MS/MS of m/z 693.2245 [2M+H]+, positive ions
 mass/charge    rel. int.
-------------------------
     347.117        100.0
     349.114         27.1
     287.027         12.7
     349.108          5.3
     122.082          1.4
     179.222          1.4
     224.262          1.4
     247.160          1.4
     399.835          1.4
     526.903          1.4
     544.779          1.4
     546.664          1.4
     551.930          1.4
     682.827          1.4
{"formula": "C18H19ClN2O3", "rdbe": "10", "groups": "amide; methoxy; benzene ring; pyridine; pyrrolidine; aryl chloride", "smiles": "n1cc(C)cc(OC)c1C(=O)N1CCC(Oc2ccccc2Cl)C1", "instrument": "Bruker timsTOF Pro 2", "collision_energy": "20 eV", "ccs": "239.7"}
